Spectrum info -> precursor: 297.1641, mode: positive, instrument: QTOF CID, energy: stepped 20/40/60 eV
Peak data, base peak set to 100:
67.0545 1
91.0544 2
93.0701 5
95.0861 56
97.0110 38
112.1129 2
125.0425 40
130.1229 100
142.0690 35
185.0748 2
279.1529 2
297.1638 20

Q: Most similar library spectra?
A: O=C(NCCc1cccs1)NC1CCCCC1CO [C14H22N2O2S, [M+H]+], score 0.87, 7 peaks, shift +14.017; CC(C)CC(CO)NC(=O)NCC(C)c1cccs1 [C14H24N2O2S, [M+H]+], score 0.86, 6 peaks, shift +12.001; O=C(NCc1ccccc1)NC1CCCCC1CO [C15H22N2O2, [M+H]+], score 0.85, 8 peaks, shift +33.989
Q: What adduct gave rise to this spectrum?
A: [M+H]+
Q: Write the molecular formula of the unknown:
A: C15H24N2O2S
Q: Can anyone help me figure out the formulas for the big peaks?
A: 142.0690 C7H12NS+, 130.1229 C7H16NO+, 125.0425 C7H9S+, 97.0110 C5H5S+, 95.0861 C7H11+
Q: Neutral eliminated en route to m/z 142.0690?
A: C8H13NO2
Q: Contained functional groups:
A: alcohol; urea; thiophene
Q: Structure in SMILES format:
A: CC(CNC(=O)NC1CCCCC1CO)c1ccsc1
